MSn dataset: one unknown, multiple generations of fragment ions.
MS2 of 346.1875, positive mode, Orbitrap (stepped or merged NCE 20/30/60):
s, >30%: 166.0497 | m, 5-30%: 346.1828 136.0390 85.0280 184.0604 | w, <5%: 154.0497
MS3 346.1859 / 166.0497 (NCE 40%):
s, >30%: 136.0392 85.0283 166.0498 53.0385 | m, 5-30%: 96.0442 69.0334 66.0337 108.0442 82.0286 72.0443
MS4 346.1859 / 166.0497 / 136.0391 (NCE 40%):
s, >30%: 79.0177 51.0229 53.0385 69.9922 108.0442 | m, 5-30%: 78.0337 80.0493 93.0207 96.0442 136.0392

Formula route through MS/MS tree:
C17H24N5O3+, minus C9H16N4 gives C8H8NO3+, minus CH2O gives C7H6NO2+
Identify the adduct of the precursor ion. [M+H]+
Molecular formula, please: C17H23N5O3
Molecular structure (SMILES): CCc1nc(C2CCN(C(=O)c3ccc(OC)nc3OC)CC2)n[nH]1
What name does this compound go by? 3-[4-(5-ETHYL-4H-1,2,4-TRIAZOL-3-YL)PIPERIDINE-1-CARBONYL]-2,6-DIMETHOXYPYRIDINE
